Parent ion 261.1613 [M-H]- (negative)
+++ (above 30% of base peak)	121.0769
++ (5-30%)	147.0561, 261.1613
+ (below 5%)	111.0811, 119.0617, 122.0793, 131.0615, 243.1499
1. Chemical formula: C15H22N2O2
2. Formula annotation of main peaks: 147.0561 C8H7N2O-, 121.0769 C7H9N2-, 111.0811 C7H11O-
3. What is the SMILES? CCC1OCCCC1C(=O)Nc1ccc(C)nc1C
4. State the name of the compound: N-(2,6-dimethylpyridin-3-yl)-2-ethyloxane-3-carboxamide
5. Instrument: Bruker timsTOF Pro 2
6. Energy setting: 40 eV
7. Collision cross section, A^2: 167.8
